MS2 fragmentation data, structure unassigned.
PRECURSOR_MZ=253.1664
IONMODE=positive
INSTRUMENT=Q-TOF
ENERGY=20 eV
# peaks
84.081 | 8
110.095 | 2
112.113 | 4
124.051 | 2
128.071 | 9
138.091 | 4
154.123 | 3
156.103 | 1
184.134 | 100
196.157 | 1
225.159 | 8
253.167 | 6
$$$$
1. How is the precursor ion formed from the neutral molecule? [M+H]+
2. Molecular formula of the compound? C12H20N4O2
3. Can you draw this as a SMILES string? CCOC1CCN(C(=O)CCn2ccnn2)CC1
